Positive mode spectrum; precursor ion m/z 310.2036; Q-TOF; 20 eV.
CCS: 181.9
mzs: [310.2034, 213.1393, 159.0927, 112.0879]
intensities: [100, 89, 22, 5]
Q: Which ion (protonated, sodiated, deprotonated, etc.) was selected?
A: [M+H]+
Q: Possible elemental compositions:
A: C18H23N5 (+3.2 ppm), C14H28FNO5 (+3.8 ppm), C12H25F2N5O2 (-4.2 ppm), C16H33Cl2N (-8.7 ppm); 14 CHNOPSFCl formulas within 10 ppm
Q: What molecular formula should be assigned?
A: C18H23N5
Q: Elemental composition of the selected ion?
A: C18H24N5+
Q: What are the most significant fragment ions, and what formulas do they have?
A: 213.1393 C14H17N2+, 159.0927 C10H11N2+, 112.0879 C5H10N3+
Q: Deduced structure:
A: Cc1nc(C)n(CC2CCCN(c3ccc(C#N)cc3C)C2)n1
Q: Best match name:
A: 4-{3-[(3,5-dimethyl-1H-1,2,4-triazol-1-yl)methyl]piperidin-1-yl}-3-methylbenzonitrile
